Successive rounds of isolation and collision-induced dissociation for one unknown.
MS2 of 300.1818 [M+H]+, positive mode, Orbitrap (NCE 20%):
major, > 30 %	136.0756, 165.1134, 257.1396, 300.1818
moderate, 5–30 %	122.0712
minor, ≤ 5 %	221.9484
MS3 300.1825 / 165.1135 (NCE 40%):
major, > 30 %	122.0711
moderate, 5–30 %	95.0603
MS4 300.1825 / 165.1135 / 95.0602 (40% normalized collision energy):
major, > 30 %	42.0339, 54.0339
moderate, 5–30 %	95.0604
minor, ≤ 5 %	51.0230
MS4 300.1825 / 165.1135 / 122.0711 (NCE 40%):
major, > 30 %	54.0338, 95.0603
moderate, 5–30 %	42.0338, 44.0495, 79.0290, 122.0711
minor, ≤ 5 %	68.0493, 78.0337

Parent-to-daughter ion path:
C16H22N5O+, minus C8H9NO gives C8H13N4+, minus C2H5N gives C6H8N3+
Formula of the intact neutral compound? C16H21N5O
Candidate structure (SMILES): Cc1cc(C)c(CNc2ncnc3c2CN(C)CC3)c(=O)[nH]1
